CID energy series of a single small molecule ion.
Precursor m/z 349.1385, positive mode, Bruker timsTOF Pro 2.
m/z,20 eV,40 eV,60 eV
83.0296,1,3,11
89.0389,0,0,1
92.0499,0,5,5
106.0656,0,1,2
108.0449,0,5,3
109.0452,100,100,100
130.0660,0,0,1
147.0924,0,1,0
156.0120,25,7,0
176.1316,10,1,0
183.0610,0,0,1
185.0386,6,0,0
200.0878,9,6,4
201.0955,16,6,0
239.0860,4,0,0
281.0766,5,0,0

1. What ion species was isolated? [M+H]+
2. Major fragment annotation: 156.0120 C6H6NO2S+, 109.0452 C7H6F+
3. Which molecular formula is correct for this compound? C18H21FN2O2S
4. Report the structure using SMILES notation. O=S(=O)(NC1CCCC1)c1ccc(NCc2ccc(F)cc2)cc1
